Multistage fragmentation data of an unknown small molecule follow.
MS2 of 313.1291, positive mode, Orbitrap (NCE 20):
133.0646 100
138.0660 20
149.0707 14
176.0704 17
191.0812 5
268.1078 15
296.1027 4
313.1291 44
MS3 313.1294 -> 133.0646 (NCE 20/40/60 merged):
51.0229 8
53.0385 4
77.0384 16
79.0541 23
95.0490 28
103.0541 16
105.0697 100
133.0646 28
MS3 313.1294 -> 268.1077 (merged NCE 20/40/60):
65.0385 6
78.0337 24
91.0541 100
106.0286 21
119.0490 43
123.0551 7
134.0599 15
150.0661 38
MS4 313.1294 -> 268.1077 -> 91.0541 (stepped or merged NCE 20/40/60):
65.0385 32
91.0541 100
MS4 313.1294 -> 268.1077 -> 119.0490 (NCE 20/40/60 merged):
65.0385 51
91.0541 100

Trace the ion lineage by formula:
C16H17N4O3+ -(C7H8N4O2)-> C9H9O+
C16H17N4O3+ -(CH3NO)-> C15H14N3O2+ -(C8H7N3O2)-> C7H7+
C16H17N4O3+ -(CH3NO)-> C15H14N3O2+ -(C7H7N3O)-> C8H7O+
Which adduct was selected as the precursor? [M+H]+. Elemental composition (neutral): C16H16N4O3. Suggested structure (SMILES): CC(=NNC(=O)c1cccnc1)c1ccccc1OCC(N)=O.
